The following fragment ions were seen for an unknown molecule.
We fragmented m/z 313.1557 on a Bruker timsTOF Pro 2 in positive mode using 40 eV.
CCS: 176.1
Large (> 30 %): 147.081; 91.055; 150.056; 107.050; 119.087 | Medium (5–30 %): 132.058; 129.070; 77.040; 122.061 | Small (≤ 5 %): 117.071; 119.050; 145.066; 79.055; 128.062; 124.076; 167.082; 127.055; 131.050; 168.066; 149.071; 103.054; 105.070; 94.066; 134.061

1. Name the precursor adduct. [M+H]+
2. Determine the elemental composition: C18H20N2O3
3. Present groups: amide; benzene ring
4. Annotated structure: O=C(NC1CCc2ccccc2OC1)c1noc2c1CCCC2
